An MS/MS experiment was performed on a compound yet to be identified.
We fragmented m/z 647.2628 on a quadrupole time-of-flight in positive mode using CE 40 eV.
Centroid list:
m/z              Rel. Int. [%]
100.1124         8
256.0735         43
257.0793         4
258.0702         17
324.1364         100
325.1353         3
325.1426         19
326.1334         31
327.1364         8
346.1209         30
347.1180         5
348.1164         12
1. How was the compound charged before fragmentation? [2M+H]+
2. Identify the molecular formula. C17H22ClNO3
3. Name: 2-(9-chloro-3,4-dihydro-2H-1,5-benzodioxepin-7-yl)-N-(1-cyclopropylethyl)-N-methylacetamide
4. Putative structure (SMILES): CC(C1CC1)N(C)C(=O)Cc1cc(Cl)c2c(c1)OCCCO2
